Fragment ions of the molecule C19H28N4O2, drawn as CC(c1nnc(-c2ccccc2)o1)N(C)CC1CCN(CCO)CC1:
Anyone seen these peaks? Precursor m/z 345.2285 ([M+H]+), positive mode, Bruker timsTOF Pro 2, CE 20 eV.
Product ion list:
140.1073 <41.0> | 142.1232 <100.0> | 199.1814 <77.5> | 345.2291 <39.9>
Ion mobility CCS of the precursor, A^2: 182.9
